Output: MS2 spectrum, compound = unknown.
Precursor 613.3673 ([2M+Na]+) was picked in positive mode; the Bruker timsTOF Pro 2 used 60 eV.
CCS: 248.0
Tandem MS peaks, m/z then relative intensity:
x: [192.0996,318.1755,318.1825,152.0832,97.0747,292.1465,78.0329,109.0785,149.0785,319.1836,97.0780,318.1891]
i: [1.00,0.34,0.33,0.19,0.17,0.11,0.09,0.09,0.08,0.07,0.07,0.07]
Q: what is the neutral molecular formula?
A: C15H25N3O3
Q: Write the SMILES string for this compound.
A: CCc1noc(C)c1NC(=O)NCCCC1CCCCO1
